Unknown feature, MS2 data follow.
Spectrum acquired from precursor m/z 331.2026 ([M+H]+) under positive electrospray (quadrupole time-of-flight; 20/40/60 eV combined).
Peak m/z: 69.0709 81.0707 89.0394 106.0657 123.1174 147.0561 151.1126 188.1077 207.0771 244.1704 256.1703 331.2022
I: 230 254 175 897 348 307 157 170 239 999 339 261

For [M+H]+ the neutral molecule weighs 331.2026 - 1.0073 = 330.1953.
25 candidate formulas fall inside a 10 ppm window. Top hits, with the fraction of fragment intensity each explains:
C19H26N2O3 +3.0 ppm, 94%
C17H23FN6 -4.5 ppm, 73%
C13H27N6O2P +6.1 ppm, 83%
C12H23FN8O2 +7.6 ppm, 77%
C14H24F2N6O -8.0 ppm, 77%
Fragment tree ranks C19H26N2O3 first (+3.0 ppm, RDBE 8).
Subformula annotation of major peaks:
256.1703 C17H22NO+, loss of C2H5NO2
244.1704 C16H22NO+, loss of C3H5NO2
207.0771 C10H11N2O3+, loss of C9H16
147.0561 C8H7N2O+, loss of C11H20O2
123.1174 C9H15+, loss of C10H12N2O3
106.0657 C7H8N+, loss of C12H19NO3
89.0394 C7H5+, loss of C12H22N2O3
81.0707 C6H9+, loss of C13H18N2O3
69.0709 C5H9+, loss of C14H18N2O3; prenyl cation
Candidate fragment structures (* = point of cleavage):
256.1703 *Cc1ccc(NC(=O)C2C(C=C(C)C)C2(C)C)cc1
244.1704 *c1ccc(NC(=O)C2C(C=C(C)C)C2(C)C)cc1
207.0771 *C(=O)Nc1ccc(CNC(=O)OC)cc1
123.1174 *C1C(C=C(C)C)C1(C)C
Best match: COC(=O)NCc1ccc(NC(=O)C2C(C=C(C)C)C2(C)C)cc1 [C19H26N2O3]
